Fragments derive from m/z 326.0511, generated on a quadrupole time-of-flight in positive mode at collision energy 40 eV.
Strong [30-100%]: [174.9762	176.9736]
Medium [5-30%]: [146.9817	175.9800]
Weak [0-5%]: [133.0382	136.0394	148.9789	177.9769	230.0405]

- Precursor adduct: [M+H]+
- Which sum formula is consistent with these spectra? C14H10ClF2N3O2
- Unsaturation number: 10
- Contained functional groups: amide; urea; benzene ring; aryl fluoride; aryl chloride
- Suggested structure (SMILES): c1(C(=O)Nc2cccc(NC(N)=O)c2)cc(F)c(F)cc1Cl
